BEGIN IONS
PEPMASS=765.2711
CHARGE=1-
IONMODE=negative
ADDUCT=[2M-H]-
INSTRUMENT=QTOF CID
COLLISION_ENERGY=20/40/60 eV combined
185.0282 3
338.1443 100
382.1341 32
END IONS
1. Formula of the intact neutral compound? C18H25NO6S
2. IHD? 7
3. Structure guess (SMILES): O=S(=O)(NC1C2CCCOC2C1(C)C)c1ccc(OC)cc1CC(=O)O
